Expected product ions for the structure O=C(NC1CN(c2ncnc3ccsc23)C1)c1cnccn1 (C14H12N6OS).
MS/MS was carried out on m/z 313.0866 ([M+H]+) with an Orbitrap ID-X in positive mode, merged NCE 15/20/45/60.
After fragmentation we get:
313.086 / 100 <C14H13N6OS+>, 164.028 / 27 <C7H6N3S+>, 190.043 / 22 <C9H8N3S+>, 233.049 / 12 <C10H9N4OS+>, 97.040 / 8 <C4H5N2O+>, 56.049 / 8 <C3H6N+>, 135.001 / 7 <C6H3N2S+>, 136.009 / 4 <C6H4N2S+>
